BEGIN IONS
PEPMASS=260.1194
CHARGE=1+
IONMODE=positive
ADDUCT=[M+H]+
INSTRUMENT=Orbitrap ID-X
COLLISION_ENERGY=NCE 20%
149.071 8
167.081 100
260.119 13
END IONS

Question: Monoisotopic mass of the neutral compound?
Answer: 259.1121
Question: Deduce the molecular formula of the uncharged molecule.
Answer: C14H14FN3O
Question: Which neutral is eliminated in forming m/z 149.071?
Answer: C6H6FN
Question: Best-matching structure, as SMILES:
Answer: c1(C(=O)Nc2ccccc2F)cn2c(n1)CCCC2
